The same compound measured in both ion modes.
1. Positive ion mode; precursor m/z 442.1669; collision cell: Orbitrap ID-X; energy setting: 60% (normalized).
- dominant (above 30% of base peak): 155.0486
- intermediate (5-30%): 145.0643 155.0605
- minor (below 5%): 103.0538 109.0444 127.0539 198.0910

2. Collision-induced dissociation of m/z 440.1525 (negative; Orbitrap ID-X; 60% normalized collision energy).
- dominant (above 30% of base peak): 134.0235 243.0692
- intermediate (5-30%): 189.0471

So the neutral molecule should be 441.1596 from 442.1669 as [M+H]+, 441.1598 from 440.1525 as [M-H]-.
Q: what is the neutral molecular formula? C25H20FN5O2. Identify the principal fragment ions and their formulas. from the [M-H]- precursor, 243.0692 C12H8FN4O-, 134.0235 C5H2N4O-. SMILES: c1cc(Cn2cnc3c(cnn3CCNC(=O)c3cccc4ccccc34)c2=O)ccc1F.
